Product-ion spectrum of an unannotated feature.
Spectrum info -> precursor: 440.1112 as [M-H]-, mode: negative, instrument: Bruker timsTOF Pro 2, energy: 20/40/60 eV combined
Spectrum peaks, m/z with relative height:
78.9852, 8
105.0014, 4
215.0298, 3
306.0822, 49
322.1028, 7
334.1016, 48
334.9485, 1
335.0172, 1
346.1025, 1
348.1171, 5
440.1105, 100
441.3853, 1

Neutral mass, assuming [M-H]-: 440.1112 + 1.0073 = 441.1185 Da.
The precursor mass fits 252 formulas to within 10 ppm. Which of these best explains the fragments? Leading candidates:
C16H22F3N3O6S +0.8 ppm, 98%
C22H23N3O3S2 +0.9 ppm, 98%
C14H19N9O6S +1.3 ppm, 98%
Equal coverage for C22H23N3O3S2 and C14H19N9O6S in the MS/MS; the formula we report is C22H23N3O3S2 (+0.9 ppm, RDBE 13).
Consistent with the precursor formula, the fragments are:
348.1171 C20H18N3OS-, loss of C2H4O2S
334.1016 C19H16N3OS-, loss of C3H6O2S
322.1028 C18H16N3OS-, loss of C4H6O2S
306.0822 C18H14N2OS-, loss of C4H8NO2S
105.0014 C3H5O2S-, loss of C19H17N3OS
78.9852 CH3O2S-, loss of C21H19N3OS
Structural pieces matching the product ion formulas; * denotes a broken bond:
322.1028 *N(*)Cc1cccc(C(=O)Nc2ccc3nc(C4CC4)sc3c2)c1
306.0822 *Cc1cccc(C(=O)Nc2ccc3nc(C4CC4)sc3c2)c1
The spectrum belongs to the C22H23N3O3S2 compound O=C(Nc1ccc2nc(C3CC3)sc2c1)c1cccc(CN2CCS(=O)(=O)CC2)c1.
